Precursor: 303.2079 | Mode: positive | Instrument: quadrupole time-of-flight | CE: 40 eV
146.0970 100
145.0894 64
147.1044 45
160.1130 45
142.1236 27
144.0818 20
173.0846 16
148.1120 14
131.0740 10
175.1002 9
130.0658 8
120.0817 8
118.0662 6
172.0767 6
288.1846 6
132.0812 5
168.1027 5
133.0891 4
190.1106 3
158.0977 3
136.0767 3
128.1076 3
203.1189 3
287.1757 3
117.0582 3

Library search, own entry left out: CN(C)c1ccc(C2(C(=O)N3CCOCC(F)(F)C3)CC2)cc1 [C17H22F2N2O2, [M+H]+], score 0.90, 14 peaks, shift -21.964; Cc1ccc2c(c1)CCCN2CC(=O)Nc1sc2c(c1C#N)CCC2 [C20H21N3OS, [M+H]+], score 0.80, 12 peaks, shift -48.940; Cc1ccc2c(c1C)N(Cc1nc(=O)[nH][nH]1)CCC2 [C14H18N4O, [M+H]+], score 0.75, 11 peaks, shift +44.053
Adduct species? [M+H]+
Monoisotopic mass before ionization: 302.1994
Formula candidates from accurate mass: C15H27FN2O3 (+0.2 ppm), C17H31ClO2 (-2.1 ppm), C18H26N2O2 (+4.0 ppm), C13H27ClN6 (+6.8 ppm), C13H26F4N2O (+8.3 ppm); 13 CHNOPSFCl formulas within 10 ppm
From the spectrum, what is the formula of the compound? C18H26N2O2
Elemental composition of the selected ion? C18H27N2O2+
Top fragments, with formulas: 147.1044 C10H13N+; 146.0970 C10H12N+; 145.0894 C10H11N+
Structure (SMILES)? CC1COCCN(C(=O)C2(c3ccc(N(C)C)cc3)CC2)C1
